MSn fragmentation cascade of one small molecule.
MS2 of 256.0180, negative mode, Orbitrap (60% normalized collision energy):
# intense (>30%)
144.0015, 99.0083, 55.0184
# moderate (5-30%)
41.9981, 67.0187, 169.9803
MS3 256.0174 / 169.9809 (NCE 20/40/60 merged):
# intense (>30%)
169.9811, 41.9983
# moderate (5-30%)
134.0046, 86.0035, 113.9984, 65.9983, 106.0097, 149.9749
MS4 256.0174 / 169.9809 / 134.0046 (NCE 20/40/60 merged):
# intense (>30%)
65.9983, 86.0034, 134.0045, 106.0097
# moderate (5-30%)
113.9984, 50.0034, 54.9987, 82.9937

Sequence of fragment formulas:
C11H8ClFNO3-, minus C4H6O2 gives C7H2ClFNO-, minus ClH gives C7HFNO-
ADDUCT	[M-H]-
FORMULA	C11H9ClFNO3
SMILES	O=C(O)C1CC(=O)N(c2ccc(Cl)c(F)c2)C1
NAME	1-(4-chloro-3-fluorophenyl)-5-oxopyrrolidine-3-carboxylic acid
